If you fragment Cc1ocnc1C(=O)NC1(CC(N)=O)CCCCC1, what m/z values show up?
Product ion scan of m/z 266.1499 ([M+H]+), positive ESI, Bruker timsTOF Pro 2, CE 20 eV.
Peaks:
# ProductMz	INTENSITY	annotation
81.0701	31	C6H9+
110.0258	29	C5H4NO2+
123.0817	333	C8H11O+
127.0519	67	C5H7N2O2+
127.0551	22
140.1076	101	C8H14NO+
207.1134	999	C11H15N2O2+
249.1241	671	C13H17N2O3+
CCS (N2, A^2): 158.3
